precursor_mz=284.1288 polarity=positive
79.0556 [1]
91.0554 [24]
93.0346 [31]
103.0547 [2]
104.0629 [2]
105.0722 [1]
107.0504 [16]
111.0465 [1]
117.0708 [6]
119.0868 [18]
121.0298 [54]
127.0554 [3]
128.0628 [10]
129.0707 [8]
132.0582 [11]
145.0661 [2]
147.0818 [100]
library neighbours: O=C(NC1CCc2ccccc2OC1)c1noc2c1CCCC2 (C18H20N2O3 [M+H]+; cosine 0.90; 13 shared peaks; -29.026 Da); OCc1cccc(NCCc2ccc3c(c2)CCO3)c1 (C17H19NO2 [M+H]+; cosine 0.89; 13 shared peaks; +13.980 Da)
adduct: [M+H]+
candidate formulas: C10H17N7OS (0.0 ppm), C12H20F3NOS (-0.9 ppm), C17H17NO3 (+2.4 ppm), C10H14FN7O2 (+7.9 ppm); 24 CHNOPSFCl formulas within 10 ppm
formula: C17H17NO3
rdbe: 10
groups: amide, phenol, benzene ring
smiles: O=C(NCCc1ccc2c(c1)CCO2)c1cccc(O)c1
instrument: Bruker timsTOF Pro 2
collision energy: 40 eV
ccs: 237.3
